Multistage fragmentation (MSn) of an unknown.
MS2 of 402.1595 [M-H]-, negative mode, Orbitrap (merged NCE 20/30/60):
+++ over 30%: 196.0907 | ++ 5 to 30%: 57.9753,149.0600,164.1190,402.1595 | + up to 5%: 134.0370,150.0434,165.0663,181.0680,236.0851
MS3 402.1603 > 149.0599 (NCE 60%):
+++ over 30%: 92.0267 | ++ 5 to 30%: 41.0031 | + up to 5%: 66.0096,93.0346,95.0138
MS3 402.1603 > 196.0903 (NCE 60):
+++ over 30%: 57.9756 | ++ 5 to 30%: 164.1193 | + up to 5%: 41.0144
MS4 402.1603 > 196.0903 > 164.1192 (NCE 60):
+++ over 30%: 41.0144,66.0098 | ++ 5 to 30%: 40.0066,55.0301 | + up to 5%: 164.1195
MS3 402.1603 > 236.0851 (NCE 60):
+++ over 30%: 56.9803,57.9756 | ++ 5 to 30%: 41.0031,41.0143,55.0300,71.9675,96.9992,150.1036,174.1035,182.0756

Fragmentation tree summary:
C19H24N5O3S- -(C10H10N2O3)-> C9H14N3S- -(S)-> C9H14N3-
C19H24N5O3S- -(C8H10N2O2)-> C11H14N3OS-
Q: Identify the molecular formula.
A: C19H25N5O3S
Q: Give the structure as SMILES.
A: COc1ccc(C(=O)NNC(=O)CSc2nnc(C3CCCCC3)n2C)cc1
